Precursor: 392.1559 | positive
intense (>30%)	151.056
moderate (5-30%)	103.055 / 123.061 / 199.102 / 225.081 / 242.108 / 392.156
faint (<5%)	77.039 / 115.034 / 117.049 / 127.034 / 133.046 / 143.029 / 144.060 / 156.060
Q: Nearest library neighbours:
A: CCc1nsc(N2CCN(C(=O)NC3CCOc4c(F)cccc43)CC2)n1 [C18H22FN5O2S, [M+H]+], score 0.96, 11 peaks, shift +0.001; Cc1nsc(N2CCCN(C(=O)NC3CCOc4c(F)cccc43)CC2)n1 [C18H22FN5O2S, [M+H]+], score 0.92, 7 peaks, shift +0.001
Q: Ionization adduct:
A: [M+H]+
Q: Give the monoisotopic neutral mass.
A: 391.1478
Q: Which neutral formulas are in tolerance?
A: C15H29ClF2NO4P (-1.2 ppm), C13H17F4N9O (-1.5 ppm), C18H22FN5O2S (+2.0 ppm); 109 CHNOPSFCl formulas within 10 ppm
Q: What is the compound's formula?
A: C18H22FN5O2S
Q: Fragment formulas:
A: 151.056 C9H8FO+; 123.061 C8H8F+
Q: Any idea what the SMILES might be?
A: N1(c2nc(CC)ns2)CCN(C(=O)NC2CCOc3ccc(F)cc32)CC1
Q: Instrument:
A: Bruker timsTOF Pro 2
Q: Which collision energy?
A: 20/40/60 eV combined
Q: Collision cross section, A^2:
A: 185.0
